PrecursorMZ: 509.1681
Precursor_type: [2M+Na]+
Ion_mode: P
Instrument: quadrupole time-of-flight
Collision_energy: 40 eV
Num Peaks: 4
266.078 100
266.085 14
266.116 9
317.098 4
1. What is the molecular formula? C14H13NO3
2. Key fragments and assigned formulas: 266.078 C14H13NNaO3+
